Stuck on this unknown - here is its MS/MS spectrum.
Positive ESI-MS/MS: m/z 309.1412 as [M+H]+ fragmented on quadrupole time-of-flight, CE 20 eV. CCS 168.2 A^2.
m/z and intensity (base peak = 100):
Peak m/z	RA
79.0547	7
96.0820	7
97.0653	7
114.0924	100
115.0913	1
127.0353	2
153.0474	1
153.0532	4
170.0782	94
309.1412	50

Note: [M+H]+ assumed; M = 309.1412 - 1.0073 = 308.1339 Da.
Of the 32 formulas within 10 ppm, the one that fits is C16H18F2N2O2 (+0.9 ppm, RDBE 8).
Can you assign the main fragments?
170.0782 C9H10F2N+, loss of C7H9NO2
153.0532 C9H7F2+, loss of C7H12N2O2
114.0924 C6H12NO+, loss of C10H7F2NO
97.0653 C6H9O+, loss of C10H10F2N2O
96.0820 C6H10N+, loss of C10H9F2NO2
79.0547 C6H7+, loss of C10H12F2N2O2
Hit: 3-[2-(2,4-difluorophenyl)cyclopropyl]-1-{7-oxabicyclo[2.2.1]heptan-2-yl}urea, C16H18F2N2O2, O=C(NC1CC2CCC1O2)NC1CC1c1ccc(F)cc1F
